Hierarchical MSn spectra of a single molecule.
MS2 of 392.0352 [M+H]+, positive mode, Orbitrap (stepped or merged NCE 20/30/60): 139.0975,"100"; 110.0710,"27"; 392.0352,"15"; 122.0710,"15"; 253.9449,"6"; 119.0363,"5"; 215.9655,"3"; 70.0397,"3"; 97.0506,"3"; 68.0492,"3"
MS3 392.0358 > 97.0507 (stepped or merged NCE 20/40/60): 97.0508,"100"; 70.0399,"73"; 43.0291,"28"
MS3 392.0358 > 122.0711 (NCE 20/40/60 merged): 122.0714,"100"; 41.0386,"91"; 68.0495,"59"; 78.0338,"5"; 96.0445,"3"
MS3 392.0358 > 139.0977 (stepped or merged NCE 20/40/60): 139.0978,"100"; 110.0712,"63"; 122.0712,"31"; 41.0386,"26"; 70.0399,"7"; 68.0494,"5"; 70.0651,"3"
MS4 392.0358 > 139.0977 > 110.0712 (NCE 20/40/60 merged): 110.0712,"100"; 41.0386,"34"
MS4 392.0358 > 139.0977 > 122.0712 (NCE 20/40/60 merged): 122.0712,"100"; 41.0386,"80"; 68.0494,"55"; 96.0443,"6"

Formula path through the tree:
C15H15BrN5O3+ -(C12H10BrNO3)-> C3H5N4+
C15H15BrN5O3+ -(C9H7BrN2O3)-> C6H8N3+
C15H15BrN5O3+ -(C9H4BrNO3)-> C6H11N4+ -(CH3N)-> C5H8N3+
C15H15BrN5O3+ -(C9H4BrNO3)-> C6H11N4+ -(H3N)-> C6H8N3+
Empirical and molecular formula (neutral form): C15H14BrN5O3. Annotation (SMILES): N(Cc1nncn1C1CC1)C(=O)c1cc(Br)cc2c1NC(=O)CO2.
